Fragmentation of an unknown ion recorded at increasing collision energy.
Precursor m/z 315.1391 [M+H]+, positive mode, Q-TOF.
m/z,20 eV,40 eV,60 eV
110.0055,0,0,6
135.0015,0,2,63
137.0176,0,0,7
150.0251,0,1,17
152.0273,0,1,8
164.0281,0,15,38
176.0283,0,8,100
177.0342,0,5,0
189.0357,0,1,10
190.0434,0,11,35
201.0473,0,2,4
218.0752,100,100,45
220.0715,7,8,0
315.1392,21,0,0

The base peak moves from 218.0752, C11H12N3S+, at the lowest energy to 176.0283, C8H6N3S+, at the highest.
{"formula": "C15H18N6S", "name": "3,5-dimethyl-1-[(1-{thieno[2,3-d]pyrimidin-4-yl}pyrrolidin-2-yl)methyl]-1H-1,2,4-triazole", "smiles": "Cc1nc(C)n(CC2CCCN2c2ncnc3sccc23)n1"}
